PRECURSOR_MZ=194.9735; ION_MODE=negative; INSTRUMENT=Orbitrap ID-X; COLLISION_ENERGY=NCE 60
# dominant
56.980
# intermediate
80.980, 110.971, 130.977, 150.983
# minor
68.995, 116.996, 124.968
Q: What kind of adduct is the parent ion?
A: [M-H]-
Q: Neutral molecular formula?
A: C6H3F3O2S
Q: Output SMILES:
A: O=C(O)c1ccc(C(F)(F)F)s1
Q: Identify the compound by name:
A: 5-(trifluoromethyl)thiophene-2-carboxylic acid
